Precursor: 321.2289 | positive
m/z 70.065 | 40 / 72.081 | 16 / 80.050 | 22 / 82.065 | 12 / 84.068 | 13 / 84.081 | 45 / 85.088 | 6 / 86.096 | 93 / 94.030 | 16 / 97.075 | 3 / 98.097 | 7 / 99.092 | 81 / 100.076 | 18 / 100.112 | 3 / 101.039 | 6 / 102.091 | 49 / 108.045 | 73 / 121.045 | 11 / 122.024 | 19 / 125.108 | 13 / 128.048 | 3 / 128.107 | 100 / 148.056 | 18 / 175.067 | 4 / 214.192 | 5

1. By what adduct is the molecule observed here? [M+H]+
2. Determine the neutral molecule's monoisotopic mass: 320.2212
3. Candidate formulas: C10H28N10S (-0.9 ppm), C17H28N4O2 (+1.2 ppm), C14H29FN4O3 (-2.3 ppm), C16H33ClN2O2 (-4.5 ppm); 13 CHNOPSFCl formulas within 10 ppm
4. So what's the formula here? C17H28N4O2
5. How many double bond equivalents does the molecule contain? 6
6. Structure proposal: CCN1CCOC(CN2CCN(C(=O)c3[nH]ccc3C)CC2)C1
7. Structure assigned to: 4-ethyl-2-{[4-(3-methyl-1H-pyrrole-2-carbonyl)piperazin-1-yl]methyl}morpholine
8. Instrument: Bruker timsTOF Pro 2
9. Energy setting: 60 eV
10. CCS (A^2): 178.2
